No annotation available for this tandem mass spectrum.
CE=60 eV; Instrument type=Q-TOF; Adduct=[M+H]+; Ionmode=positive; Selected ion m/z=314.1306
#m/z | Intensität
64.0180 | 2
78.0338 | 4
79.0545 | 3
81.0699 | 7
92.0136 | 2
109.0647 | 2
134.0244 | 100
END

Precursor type [M+H]+; M(neutral) = 314.1306 - 1.0073 = 313.1233 Da.
Formula: C17H16FN3O2, +2.1 ppm, RDBE 11 (one of 35 candidates at 10 ppm).
MS2 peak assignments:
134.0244 C7H4NO2+, loss of C10H13FN2
79.0545 C6H7+, loss of C11H10FN3O2
78.0338 C5H4N+, loss of C12H13FN2O2
Here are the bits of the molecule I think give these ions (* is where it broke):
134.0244 *C(=O)c1cc(C#N)oc1C
79.0545 *c1cccc(*)c1
Best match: Cc1oc(C#N)cc1C(=O)N1CCNC(c2cccc(F)c2)C1 [C17H16FN3O2]
